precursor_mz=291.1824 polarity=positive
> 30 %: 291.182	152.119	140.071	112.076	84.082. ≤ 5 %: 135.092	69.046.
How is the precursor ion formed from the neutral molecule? [M+H]+
Q: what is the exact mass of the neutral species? 290.1743
Provide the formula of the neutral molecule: C15H22N4O2
Ion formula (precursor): C15H23N4O2+
Determine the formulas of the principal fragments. 152.119 C8H14N3+, 140.071 C7H10NO2+, 112.076 C6H10NO+, 84.082 C5H10N+, 69.046 C3H5N2+
Which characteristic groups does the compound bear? amide, lactam, piperidine, imidazole
Predicted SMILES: O=C1CCCCN1CC(=O)N1CCCCC1c1ncc[nH]1
MS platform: Bruker timsTOF Pro 2
CE: 20/40/60 eV combined
Collision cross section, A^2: 165.8
